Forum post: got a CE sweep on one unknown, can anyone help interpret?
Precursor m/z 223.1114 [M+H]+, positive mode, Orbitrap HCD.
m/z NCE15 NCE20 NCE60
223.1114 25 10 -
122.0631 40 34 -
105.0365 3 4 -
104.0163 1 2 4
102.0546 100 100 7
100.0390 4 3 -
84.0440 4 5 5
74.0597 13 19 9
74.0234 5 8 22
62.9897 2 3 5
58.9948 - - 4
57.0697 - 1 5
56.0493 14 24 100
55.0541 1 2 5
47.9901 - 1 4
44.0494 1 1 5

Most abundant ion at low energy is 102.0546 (C4H8NO2+); at high energy it is 56.0493 (C3H6N+).
{"formula": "C8H18N2O3S", "class": "Organic acids and derivatives > Carboxylic acids and derivatives > Amino acids, peptides, and analogues", "smiles": "CCCCS(=N)(=O)CCC(N)C(=O)O"}
